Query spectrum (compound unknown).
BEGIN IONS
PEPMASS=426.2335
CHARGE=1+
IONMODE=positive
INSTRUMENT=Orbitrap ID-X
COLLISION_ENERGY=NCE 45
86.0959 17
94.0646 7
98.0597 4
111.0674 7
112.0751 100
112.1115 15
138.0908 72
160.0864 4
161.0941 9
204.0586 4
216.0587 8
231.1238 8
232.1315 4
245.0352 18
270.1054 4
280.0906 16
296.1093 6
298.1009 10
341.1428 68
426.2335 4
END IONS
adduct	[M+H]+
formula	C23H31N5OS
name	1-[3-(PHENYLSULFANYL)PYRAZIN-2-YL]-N-[2-(PIPERIDIN-1-YL)ETHYL]PIPERIDINE-4-CARBOXAMIDE
smiles	O=C(NCCN1CCCCC1)C1CCN(c2nccnc2Sc2ccccc2)CC1
